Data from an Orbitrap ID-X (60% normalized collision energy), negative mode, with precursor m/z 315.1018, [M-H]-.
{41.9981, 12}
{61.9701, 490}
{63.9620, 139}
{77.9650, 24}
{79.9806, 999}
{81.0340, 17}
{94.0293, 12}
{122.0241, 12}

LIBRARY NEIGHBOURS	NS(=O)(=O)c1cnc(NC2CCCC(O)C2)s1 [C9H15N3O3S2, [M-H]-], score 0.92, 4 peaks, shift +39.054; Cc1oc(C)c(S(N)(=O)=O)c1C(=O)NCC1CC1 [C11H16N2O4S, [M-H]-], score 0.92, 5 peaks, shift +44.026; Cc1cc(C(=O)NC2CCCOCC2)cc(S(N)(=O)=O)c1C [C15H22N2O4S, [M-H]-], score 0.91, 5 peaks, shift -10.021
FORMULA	C13H20N2O5S
PRECURSOR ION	C13H19N2O5S-
NAME	N-(4-ethyloxan-4-yl)-5-methyl-4-sulfamoylfuran-2-carboxamide
SMILES	CCC1(NC(=O)c2cc(S(N)(=O)=O)c(C)o2)CCOCC1
